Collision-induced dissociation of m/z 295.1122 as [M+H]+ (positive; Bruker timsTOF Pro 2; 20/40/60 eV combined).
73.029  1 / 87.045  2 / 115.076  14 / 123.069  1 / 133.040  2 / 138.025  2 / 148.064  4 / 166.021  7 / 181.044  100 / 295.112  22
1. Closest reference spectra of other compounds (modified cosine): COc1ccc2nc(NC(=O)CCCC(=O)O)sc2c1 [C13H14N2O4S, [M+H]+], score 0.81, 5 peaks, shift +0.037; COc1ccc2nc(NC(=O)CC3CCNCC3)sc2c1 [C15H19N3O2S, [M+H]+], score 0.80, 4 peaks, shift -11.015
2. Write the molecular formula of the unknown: C14H18N2O3S
3. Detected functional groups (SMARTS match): methoxy; thioether; benzene ring; imidazole
4. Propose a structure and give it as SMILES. COc1ccc2nc(SCCC3OCCCO3)[nH]c2c1
